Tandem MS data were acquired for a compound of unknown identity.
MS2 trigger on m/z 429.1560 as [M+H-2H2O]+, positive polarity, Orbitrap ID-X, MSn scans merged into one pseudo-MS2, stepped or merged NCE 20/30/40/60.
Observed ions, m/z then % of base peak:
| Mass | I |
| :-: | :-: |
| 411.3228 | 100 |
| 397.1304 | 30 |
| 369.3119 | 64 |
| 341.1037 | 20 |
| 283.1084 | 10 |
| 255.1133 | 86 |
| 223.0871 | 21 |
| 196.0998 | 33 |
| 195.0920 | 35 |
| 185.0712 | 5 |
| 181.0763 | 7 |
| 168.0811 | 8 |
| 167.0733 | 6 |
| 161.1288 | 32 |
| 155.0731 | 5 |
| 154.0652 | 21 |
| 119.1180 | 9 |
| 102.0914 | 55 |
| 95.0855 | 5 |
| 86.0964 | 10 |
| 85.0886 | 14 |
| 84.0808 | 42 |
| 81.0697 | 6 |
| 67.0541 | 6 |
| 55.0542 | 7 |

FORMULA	C24H24N4O6
NAME	Tryptoquivaline R
SMILES	COC(=O)C(CC1(O)c2ccccc2N2C(=O)C(C)(C)N(O)C21)n1cnc2ccccc2c1=O
